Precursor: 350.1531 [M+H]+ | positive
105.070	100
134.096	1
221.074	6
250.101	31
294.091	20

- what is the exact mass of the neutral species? 349.1460
- Formula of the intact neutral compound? C17H23N3O3S
- Top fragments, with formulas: 294.091 C13H16N3O3S+, 250.101 C12H16N3OS+, 221.074 C11H13N2OS+, 105.070 C8H9+
- Which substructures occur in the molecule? carbamate; thioether; benzene ring
- Annotation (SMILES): Cc1ccccc1CSc1nnc(CCNC(=O)OC(C)(C)C)o1
- Instrument: Orbitrap ID-X
- Energy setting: NCE 20
